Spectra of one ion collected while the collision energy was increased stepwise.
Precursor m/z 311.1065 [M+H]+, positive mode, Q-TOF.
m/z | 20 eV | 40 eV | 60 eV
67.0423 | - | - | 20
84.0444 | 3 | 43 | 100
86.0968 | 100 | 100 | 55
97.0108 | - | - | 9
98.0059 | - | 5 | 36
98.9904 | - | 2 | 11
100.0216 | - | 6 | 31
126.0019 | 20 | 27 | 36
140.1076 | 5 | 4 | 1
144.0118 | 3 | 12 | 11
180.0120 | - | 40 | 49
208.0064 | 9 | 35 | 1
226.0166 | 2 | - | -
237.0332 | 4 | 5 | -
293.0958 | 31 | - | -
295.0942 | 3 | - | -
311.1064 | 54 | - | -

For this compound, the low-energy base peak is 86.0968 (C5H12N+) and the high-energy base peak is 84.0444 (C4H6NO+).
FRAGMENTS: 293.0958 C14H17N2O3S+; 208.0064 C9H6NO3S+; 180.0120 C8H6NO2S+; 144.0118 C5H6NO2S+; 126.0019 C5H4NOS+; 100.0216 C4H6NS+; 98.9904 C4H3OS+; 98.0059 C4H4NS+
FORMULA: C14H18N2O4S
NAME: 5-[1-(2-methylpropyl)-5-oxopyrrolidine-3-amido]thiophene-3-carboxylic acid
SMILES: C1(C(=O)Nc2cc(C(=O)O)cs2)CC(=O)N(CC(C)C)C1
